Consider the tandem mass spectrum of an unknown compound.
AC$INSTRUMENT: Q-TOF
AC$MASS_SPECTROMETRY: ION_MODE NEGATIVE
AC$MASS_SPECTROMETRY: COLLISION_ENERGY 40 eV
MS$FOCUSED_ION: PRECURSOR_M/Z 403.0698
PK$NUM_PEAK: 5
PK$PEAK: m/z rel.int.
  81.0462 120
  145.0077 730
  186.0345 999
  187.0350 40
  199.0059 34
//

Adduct [M-H]- -> M = 403.0698 + 1.0073 = 404.0771 Da
Taking C15H15F3N4O4S from the 237 candidates at 10 ppm (+1.2 ppm error, RDBE 9).
Main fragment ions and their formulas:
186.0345 C6H8N3O2S-, loss of C9H6F3NO2
145.0077 C4H5N2O2S-, loss of C11H9F3N2O2
81.0462 C4H5N2-, loss of C11H9F3N2O4S
Substructure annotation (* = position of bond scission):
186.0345 *CC(*)NS(=O)(=O)c1cn(C)cn1
145.0077 *S(=O)(=O)c1cn(C)cn1
81.0462 *c1cn(C)cn1
These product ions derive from Cn1cnc(S(=O)(=O)NC2CCN(c3cccc(OC(F)(F)F)c3)C2=O)c1, molecular formula C15H15F3N4O4S.
